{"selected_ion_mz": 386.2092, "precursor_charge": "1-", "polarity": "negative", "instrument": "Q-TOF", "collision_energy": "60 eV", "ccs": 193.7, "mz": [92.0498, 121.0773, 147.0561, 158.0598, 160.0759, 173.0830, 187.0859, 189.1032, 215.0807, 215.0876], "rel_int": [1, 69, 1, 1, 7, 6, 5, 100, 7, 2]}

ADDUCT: [M+HCOO]-
FORMULA: C20H27N3O2
SMILES: O=C(NCCC1=CCCCC1)NCc1cccc(NC(=O)C2CC2)c1
NAME: N-{3-[({[2-(cyclohex-1-en-1-yl)ethyl]carbamoyl}amino)methyl]phenyl}cyclopropanecarboxamide
